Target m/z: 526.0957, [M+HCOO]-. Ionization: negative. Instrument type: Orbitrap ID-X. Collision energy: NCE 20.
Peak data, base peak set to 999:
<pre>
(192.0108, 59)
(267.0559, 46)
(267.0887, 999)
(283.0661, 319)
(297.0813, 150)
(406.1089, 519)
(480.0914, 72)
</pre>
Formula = C23H20ClN5O3S
Fragments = 480.0914 C23H19ClN5O3S-, 297.0813 C15H13N4OS-, 283.0661 C14H11N4OS-
Groups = amide, methoxy, thioether, benzene ring, pyrimidine, aryl chloride
Smiles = COc1ccc(NC(=O)CSc2nc3nccnc3c(=O)n2Cc2ccc(C)cc2)cc1Cl
